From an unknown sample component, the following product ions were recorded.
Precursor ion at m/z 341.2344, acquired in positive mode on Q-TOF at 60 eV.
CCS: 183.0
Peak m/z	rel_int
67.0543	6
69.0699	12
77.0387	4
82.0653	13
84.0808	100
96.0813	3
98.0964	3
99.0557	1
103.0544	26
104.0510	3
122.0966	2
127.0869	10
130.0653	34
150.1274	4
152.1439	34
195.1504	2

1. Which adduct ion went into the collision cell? [M+H]+
2. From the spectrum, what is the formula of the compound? C20H28N4O
3. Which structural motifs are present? tertiary amine, nitrile, urea, benzene ring, piperidine
4. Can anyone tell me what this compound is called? 1-[1-(3-cyanophenyl)ethyl]-3-(1-cyclopentylpiperidin-4-yl)urea
5. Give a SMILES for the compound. CC(NC(=O)NC1CCN(C2CCCC2)CC1)c1cccc(C#N)c1
